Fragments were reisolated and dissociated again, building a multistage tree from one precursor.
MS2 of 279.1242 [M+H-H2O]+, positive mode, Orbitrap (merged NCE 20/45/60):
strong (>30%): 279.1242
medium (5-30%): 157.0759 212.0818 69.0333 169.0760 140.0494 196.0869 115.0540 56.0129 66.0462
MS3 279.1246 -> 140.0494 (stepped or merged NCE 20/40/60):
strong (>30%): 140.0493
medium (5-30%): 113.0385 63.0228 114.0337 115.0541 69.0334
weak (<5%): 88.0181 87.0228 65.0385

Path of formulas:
C16H15N4O+ -(C6H9N3O)-> C10H6N+
formula	C16H16N4O2
smiles	OC(c1ccccc1)c1cnn(Cc2noc(C3CC3)n2)c1
